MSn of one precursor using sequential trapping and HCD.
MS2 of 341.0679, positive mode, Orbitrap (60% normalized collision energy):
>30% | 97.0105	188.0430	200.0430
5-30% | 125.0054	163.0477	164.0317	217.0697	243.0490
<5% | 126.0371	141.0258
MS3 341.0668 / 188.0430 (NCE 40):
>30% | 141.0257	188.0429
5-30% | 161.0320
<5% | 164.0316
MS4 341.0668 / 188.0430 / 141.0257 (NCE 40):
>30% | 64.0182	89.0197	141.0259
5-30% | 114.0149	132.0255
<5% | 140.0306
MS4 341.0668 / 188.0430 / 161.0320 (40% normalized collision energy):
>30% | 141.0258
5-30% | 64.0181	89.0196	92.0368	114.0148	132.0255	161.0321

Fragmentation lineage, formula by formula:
C14H12F3N4OS+, minus C7H7NOS gives C7H5F3N3+, minus CH2FN gives C6H3F2N2+
C14H12F3N4OS+, minus C7H7NOS gives C7H5F3N3+, minus CHN gives C6H4F3N2+
adduct	[M+H]+
formula	C14H11F3N4OS
smiles	s1ccc(CC(=O)NCc2nnc3cc(C(F)(F)F)ccn23)c1
